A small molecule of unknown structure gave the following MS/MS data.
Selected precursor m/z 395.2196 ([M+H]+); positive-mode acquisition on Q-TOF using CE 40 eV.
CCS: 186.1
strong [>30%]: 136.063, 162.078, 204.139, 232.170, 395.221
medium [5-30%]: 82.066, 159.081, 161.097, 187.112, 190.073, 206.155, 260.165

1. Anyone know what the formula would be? C21H26N6O2
2. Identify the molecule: 2-(6-amino-9H-purin-9-yl)-1-{4-[(3-methoxyphenyl)methyl]piperidin-1-yl}propan-1-one
3. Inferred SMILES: COc1cccc(CC2CCN(C(=O)C(C)n3cnc4c(N)ncnc43)CC2)c1
